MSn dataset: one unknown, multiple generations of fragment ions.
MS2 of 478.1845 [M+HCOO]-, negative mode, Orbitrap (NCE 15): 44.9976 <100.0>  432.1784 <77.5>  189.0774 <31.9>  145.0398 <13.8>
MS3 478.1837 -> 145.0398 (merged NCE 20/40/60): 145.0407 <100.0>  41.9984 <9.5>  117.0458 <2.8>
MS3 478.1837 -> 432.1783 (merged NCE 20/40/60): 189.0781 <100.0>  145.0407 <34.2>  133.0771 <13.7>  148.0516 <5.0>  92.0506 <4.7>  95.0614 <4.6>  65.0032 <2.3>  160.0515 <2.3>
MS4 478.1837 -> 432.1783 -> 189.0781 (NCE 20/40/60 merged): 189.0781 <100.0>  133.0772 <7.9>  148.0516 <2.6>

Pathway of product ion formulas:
C23H24N7O5- -(C15H19N5O4)-> C8H5N2O-
C23H24N7O5- -(CH2O2)-> C22H22N7O3- -(C13H13N3O2)-> C9H9N4O-
{"formula": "C22H23N7O3", "smiles": "C(CNC(=O)CCn1cnc2ccccc2c1=O)n1nc(-n2nc(C)cc2C)ccc1=O"}
